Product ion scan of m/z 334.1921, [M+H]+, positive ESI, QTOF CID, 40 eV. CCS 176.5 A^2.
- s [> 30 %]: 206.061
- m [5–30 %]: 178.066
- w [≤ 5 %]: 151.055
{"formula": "C21H23N3O", "groups": "amide; tertiary amine; nitrile; benzene ring; piperidine", "smiles": "CN(C)C1CCN(C(=O)c2ccccc2-c2ccccc2C#N)CC1", "name": "2'-[4-(dimethylamino)piperidine-1-carbonyl]-[1,1'-biphenyl]-2-carbonitrile"}
